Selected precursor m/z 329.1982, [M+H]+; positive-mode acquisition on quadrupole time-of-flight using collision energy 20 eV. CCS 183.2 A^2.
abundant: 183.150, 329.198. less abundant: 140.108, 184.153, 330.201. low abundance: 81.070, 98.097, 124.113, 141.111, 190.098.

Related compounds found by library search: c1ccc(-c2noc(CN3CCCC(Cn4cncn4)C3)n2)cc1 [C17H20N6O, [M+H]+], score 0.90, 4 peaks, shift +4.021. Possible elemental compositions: C15H25FN4O3 (-0.4 ppm), C11H24N10S (+0.9 ppm), C18H24N4O2 (+3.0 ppm), C13H25ClN8 (+5.6 ppm), C14H30ClFN2O3 (-6.0 ppm); 28 CHNOPSFCl formulas within 10 ppm. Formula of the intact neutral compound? C18H24N4O2. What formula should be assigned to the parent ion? C18H25N4O2+. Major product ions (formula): 183.150 C10H19N2O+, 140.108 C8H14NO+. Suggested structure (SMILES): CC(=O)NC1CCC(NC(C)c2noc(-c3ccccc3)n2)CC1.
